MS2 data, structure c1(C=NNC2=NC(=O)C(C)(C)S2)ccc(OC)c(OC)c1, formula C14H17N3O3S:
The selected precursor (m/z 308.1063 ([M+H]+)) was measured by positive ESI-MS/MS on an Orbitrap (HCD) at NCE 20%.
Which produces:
142.043=7 <C5H8N3S+>; 145.043=17 <C5H9N2OS+>; 164.070=17 <C9H10NO2+>; 170.038=6 <C6H8N3OS+>; 248.039=3; 308.106=100 <C14H18N3O3S+>
